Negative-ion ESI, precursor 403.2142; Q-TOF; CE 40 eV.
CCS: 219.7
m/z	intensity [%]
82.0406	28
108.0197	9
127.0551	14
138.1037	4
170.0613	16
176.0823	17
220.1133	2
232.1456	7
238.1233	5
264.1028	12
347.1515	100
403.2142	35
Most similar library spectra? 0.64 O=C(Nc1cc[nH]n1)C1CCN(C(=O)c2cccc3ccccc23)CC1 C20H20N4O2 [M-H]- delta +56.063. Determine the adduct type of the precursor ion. [M-H]-. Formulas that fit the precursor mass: C24H28N4O2 (+0.6 ppm), C16H33ClN8S (-5.6 ppm), C20H34ClFN2O3 (-6.7 ppm), C22H38Cl2O2 (-8.4 ppm); 78 CHNOPSFCl formulas within 10 ppm. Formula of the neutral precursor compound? C24H28N4O2. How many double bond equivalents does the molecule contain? 13. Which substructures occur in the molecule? amide, benzene ring, piperidine, pyrazole. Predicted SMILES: CC(C)(C)n1ccc(NC(=O)C2CCN(C(=O)c3cccc4ccccc34)CC2)n1.
